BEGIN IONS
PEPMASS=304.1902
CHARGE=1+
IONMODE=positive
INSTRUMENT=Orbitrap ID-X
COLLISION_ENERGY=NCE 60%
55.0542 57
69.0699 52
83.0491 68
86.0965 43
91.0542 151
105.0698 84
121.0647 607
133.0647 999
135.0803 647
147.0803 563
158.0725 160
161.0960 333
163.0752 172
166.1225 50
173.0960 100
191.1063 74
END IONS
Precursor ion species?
[M+H]+
Neutral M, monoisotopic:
303.1834
Any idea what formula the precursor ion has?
C18H26NO3+
Give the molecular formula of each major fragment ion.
163.0752 C10H11O2+; 161.0960 C11H13O+; 158.0725 C11H10O+; 147.0803 C10H11O+; 135.0803 C9H11O+; 133.0647 C9H9O+; 121.0647 C8H9O+; 91.0542 C7H7+
Which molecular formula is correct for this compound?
C18H25NO3
Ring/double-bond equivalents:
7
Predicted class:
Benzenoids / Benzene and substituted derivatives
Any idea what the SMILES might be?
COc1ccc(C2(C(=O)N3CCCCC3)CCOCC2)cc1
Proposed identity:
[4-(4-methoxyphenyl)oxan-4-yl]-piperidin-1-ylmethanone
